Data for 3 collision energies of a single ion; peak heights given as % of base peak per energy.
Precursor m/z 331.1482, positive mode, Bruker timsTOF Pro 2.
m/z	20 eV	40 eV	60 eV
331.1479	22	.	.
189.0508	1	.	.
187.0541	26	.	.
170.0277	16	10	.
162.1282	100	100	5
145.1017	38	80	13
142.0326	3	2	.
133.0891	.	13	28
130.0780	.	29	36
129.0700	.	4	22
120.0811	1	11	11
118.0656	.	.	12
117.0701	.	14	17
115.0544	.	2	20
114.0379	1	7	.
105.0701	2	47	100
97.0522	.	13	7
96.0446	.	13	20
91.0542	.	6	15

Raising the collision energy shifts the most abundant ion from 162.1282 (C11H16N+) to 105.0701 (C8H9+).
Adduct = [M+H]+
Formula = C18H22N2O2S
Smiles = Cc1ccc(C(NC(=O)CSCc2cc(C)no2)C2CC2)cc1
Name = N-[cyclopropyl(4-methylphenyl)methyl]-2-{[(3-methyl-1,2-oxazol-5-yl)methyl]sulfanyl}acetamide
